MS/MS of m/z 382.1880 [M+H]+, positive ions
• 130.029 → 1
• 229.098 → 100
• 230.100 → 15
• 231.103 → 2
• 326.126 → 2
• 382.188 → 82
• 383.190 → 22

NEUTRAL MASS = 381.1801
CANDIDATE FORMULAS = C20H23N5O3 (+1.7 ppm), C19H28ClN3O3 (-3.1 ppm), C20H26ClF2N3 (+6.3 ppm); 60 CHNOPSFCl formulas within 10 ppm
FORMULA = C20H23N5O3
SMILES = Cc1noc(C2CCN(C(=O)c3nn(CC(C)C)c(=O)c4ccccc34)C2)n1
INSTRUMENT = Bruker timsTOF Pro 2
COLLISION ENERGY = 20 eV
CCS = 191.6
